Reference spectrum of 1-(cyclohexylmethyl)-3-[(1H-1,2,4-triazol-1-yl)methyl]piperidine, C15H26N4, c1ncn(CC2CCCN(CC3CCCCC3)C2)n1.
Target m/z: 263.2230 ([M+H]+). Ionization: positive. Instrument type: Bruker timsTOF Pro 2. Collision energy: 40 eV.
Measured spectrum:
69.070 7, 97.102 18, 98.097 100, 112.112 18, 140.144 21, 167.129 37, 194.190 22, 263.223 30
CCS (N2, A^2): 168.3
